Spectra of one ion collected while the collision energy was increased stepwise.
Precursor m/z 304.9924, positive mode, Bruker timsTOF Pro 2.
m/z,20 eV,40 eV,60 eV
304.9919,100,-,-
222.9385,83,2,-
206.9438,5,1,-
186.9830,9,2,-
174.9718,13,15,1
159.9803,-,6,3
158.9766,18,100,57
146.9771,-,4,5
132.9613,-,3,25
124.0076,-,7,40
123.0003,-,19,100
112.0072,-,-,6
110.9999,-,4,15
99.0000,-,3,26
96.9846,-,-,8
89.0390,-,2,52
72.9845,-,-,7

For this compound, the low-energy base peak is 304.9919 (C11H11Cl2N2O2S+) and the high-energy base peak is 123.0003 (C7H4Cl+).
- What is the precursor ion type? [M+H]+
- For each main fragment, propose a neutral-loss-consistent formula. 222.9385 C7H5Cl2O2S+; 158.9766 C7H5Cl2+; 124.0076 C7H5Cl+; 123.0003 C7H4Cl+; 110.9999 C6H4Cl+; 89.0390 C7H5+
- Elemental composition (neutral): C11H10Cl2N2O2S
- Structure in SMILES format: c1cc(Cl)c(C)c(Cl)c1S(=O)(=O)n1ccnc1C
- What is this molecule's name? 1-(2,4-dichloro-3-methylbenzenesulfonyl)-2-methyl-1H-imidazole
